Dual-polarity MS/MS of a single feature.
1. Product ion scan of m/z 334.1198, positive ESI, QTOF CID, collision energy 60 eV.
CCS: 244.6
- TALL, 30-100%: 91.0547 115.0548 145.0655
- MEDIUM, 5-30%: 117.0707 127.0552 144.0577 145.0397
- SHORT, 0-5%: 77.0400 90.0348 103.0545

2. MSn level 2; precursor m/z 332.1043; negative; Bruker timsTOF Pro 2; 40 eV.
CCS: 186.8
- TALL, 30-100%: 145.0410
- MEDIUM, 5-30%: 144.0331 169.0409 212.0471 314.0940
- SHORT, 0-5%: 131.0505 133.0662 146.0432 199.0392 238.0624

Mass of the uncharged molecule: 333.1125 from 334.1198 as [M+H]+, 333.1116 from 332.1043 as [M-H]-.
From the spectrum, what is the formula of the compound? C19H15N3O3
Fragment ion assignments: from the [M-H]- precursor, 314.0940 C19H12N3O2-; 145.0410 C8H5N2O-; 144.0331 C8H4N2O-; 133.0662 C9H9O-; 131.0505 C9H7O-
Suggested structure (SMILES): Cc1c(CNC(=O)c2nc3ccccc3c(=O)[nH]2)oc2ccccc12
